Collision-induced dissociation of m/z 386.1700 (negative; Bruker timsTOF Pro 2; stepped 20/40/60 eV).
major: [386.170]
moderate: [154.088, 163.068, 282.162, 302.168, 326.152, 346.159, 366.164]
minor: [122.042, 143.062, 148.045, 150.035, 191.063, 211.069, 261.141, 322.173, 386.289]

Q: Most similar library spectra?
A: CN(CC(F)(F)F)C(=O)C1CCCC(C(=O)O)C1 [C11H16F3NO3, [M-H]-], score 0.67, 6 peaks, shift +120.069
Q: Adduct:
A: [M-H]-
Q: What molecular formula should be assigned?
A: C18H24F3N3O3
Q: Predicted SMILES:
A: N1(C(=O)C(C)c2c(C)nn(CC(F)(F)F)c2C)CCCC2(CC2C(=O)O)C1
Q: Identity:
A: 5-{2-[3,5-dimethyl-1-(2,2,2-trifluoroethyl)-1H-pyrazol-4-yl]propanoyl}-5-azaspiro[2.5]octane-1-carboxylic acid
